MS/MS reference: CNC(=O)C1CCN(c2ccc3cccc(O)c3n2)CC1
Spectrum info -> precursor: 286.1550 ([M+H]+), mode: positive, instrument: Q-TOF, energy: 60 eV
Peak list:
major, > 30 %: [116.050 [C8H6N+]; 144.045 [C9H6NO+]; 173.071 [C10H9N2O+]]
moderate, 5–30 %: [89.039; 132.069 [C8H8N2+]; 160.065 [C9H8N2O+]; 172.076 [C11H10NO+]; 181.077 [C12H9N2+]; 185.071 [C11H9N2O+]; 187.086 [C11H11N2O+]; 197.072 [C12H9N2O+]; 198.078 [C12H10N2O+]; 199.087 [C12H11N2O+]; 211.088 [C13H11N2O+]; 225.103 [C14H13N2O+]]
Ion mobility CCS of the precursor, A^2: 166.6
